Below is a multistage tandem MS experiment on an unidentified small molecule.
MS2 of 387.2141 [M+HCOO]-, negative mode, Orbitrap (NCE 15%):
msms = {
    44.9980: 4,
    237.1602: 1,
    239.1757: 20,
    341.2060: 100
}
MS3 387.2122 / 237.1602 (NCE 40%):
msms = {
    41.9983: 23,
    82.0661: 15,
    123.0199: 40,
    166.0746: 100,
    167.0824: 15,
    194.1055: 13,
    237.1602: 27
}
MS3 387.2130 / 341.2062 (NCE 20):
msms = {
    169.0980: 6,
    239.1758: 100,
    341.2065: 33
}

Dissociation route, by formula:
C18H31N2O7-, minus C5H10O5 gives C13H21N2O2-
C18H31N2O7-, minus CH2O2 gives C17H29N2O5-
What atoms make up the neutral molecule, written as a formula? C17H30N2O5. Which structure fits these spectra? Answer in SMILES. CCOC(=O)C1OC1C(=O)NC(CC(C)C)C(=O)NCCC(C)C. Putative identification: Aloxistatin.
